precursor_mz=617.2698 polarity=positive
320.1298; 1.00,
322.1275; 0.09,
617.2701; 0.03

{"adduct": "[2M+Na]+", "formula": "C15H23NO3S", "precursor_ion": "C30H46N2NaO6S2+", "fragments": "320.1298 C15H23NNaO3S+", "instrument": "Bruker timsTOF Pro 2", "collision_energy": "20/40/60 eV combined", "ccs": "254.2"}
